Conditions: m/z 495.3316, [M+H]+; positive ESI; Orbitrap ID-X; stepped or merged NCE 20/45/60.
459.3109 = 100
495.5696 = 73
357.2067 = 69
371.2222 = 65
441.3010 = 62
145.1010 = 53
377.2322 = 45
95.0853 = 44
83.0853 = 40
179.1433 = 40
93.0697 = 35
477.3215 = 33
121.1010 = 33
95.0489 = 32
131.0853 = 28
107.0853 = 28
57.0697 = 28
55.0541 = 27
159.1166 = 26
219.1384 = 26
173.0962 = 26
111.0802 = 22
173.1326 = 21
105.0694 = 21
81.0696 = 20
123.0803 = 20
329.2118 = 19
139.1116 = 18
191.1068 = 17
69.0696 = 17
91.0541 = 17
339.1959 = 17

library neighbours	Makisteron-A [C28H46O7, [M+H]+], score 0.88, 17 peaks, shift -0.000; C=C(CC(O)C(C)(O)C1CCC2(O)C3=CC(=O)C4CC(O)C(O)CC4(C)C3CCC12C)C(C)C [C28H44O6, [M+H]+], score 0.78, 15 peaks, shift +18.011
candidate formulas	C28H46O7 (-0.1 ppm), C24H42F4N4O2 (-0.1 ppm), C25H47FO8 (-2.4 ppm), C26H52Cl2N2S (+3.0 ppm), C26H51FO3S2 (-4.1 ppm); 43 CHNOPSFCl formulas within 5 ppm
formula	C28H46O7
fragments	459.3109 C28H43O5+; 371.2222 C23H31O4+; 357.2067 C22H29O4+
